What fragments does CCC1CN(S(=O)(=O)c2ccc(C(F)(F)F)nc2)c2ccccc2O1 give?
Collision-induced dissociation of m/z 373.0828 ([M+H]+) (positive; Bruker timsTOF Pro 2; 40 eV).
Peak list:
over 30%	147.030	162.092	211.999
5 to 30%	117.070	120.045	127.023	128.031	133.053	134.060	134.097	144.026	145.065	146.062	160.077	164.032
up to 5%	144.081
